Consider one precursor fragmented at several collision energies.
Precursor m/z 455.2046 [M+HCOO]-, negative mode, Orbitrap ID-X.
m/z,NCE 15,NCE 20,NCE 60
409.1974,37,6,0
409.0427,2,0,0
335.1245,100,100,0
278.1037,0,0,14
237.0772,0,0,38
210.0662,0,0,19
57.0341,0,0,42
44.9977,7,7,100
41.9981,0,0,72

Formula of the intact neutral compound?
C21H26N6O3
Report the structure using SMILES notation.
CN(CCNc1ccc2ncc(-c3ccc(C(N)=O)cc3)n2n1)C(=O)OC(C)(C)C
